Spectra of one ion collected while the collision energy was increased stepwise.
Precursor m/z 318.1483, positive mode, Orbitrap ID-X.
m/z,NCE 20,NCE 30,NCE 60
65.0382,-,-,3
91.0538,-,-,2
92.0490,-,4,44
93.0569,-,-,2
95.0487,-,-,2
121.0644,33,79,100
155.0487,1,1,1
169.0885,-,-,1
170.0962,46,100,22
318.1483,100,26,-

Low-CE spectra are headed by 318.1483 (C21H20NO2+); high-CE spectra are headed by 121.0644 (C8H9O+).
{"adduct": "[M+H]+", "fragments": "170.0962 C12H12N+, 121.0644 C8H9O+, 92.0490 C6H6N+", "formula": "C21H19NO2", "smiles": "COc1ccc(CC(=O)N(c2ccccc2)c2ccccc2)cc1", "name": "2-(4-methoxyphenyl)-N,N-diphenylacetamide"}
